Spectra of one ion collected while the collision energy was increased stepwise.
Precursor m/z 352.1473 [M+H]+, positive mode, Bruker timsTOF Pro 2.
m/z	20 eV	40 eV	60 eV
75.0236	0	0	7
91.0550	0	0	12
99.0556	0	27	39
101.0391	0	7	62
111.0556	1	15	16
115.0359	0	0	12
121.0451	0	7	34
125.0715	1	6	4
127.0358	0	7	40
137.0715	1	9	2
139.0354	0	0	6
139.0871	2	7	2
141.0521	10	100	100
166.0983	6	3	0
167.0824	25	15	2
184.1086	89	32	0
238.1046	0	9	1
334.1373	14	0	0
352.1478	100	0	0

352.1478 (C17H20F2N3O3+) rules the low-energy spectrum, and 141.0521 (C8H7F2+) rules the high-energy one.
FRAGMENTS: 334.1373 C17H18F2N3O2+, 184.1086 C8H14N3O2+, 141.0521 C8H7F2+, 127.0358 C7H5F2+, 121.0451 C8H6F+, 115.0359 C6H5F2+, 111.0556 C5H7N2O+, 101.0391 C8H5+
FORMULA: C17H19F2N3O3
SMILES: Cn1cc(OC2COCC2NC(=O)CCc2cccc(F)c2F)cn1
NAME: 3-(2,3-difluorophenyl)-N-[(3S,4S)-4-[(1-methyl-1H-pyrazol-4-yl)oxy]oxolan-3-yl]propanamide
